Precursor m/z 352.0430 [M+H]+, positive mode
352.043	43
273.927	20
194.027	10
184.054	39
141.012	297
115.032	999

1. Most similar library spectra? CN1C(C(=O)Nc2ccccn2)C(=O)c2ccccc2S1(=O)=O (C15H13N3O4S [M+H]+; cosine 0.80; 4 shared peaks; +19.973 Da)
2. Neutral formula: C14H13N3O4S2
3. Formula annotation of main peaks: 184.054 C7H10N3OS+; 141.012 C5H5N2OS+; 115.032 C4H7N2S+
4. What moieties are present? amide, sulfonamide, benzene ring, thiazole
5. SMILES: Cc1cnc(NC(=O)C2=C(O)c3ccccc3S(=O)(=O)N2C)s1
6. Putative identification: meloxicam
7. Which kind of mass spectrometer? Orbitrap ID-X
8. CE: NCE 20%
